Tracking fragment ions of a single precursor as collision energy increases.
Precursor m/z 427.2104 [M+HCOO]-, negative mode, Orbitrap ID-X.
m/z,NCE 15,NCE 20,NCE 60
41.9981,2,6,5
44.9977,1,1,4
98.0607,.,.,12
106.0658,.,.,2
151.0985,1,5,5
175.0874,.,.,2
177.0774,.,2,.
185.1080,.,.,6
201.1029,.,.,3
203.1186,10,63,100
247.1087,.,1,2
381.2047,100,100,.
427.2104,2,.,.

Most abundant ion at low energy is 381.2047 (C20H25N6O2-); at high energy it is 203.1186 (C12H15N2O-).
- Formula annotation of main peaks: 381.2047 C20H25N6O2-, 203.1186 C12H15N2O-, 98.0607 C5H8NO-
- Provide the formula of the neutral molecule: C20H26N6O2
- Candidate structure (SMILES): Cc1nnc2n1CC(NC(=O)Nc1cccc(CN3CCCCC3=O)c1)CC2
